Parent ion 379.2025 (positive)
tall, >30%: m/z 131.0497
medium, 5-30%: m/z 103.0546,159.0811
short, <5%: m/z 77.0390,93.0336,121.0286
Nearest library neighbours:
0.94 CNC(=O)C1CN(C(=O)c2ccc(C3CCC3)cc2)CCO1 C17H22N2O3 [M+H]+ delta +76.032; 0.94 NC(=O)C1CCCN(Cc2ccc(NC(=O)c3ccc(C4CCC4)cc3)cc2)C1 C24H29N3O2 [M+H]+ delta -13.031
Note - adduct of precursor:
[M+H]+
Formula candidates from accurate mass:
C23H26N2O3 (+2.3 ppm), C15H30F4N2O2S (-3.1 ppm), C16H31FN4OS2 (+7.6 ppm), C20H27F5O (-7.9 ppm); 62 CHNOPSFCl formulas within 10 ppm
Chemical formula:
C23H26N2O3
Give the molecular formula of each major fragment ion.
159.0811 C11H11O+, 131.0497 C9H7O+, 103.0546 C8H7+
Neutral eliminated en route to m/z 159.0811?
C12H16N2O2
Deduced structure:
O=C(Nc1ccc(C(=O)NC2CCOCC2)cc1)c1ccc(C2CCC2)cc1
Instrument:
Bruker timsTOF Pro 2
CE:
60 eV
CCS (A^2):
210.8
